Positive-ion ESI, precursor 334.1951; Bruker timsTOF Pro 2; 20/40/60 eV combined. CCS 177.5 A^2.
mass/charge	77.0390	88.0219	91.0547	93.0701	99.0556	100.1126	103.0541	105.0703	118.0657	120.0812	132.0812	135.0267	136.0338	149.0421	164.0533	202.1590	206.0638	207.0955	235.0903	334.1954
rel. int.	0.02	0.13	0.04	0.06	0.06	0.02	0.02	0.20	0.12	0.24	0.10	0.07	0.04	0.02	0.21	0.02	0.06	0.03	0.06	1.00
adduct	[M+H]+
neutral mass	333.1875
diagnostic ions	91.0547 = benzyl/tropylium
formula	C18H27N3OS
rdbe	7
groups	amide; secondary amine; tertiary amine; thioether; benzene ring; piperidine
smiles	CC1CCCCN1Cc1ccccc1CNC(=O)C1CSCN1
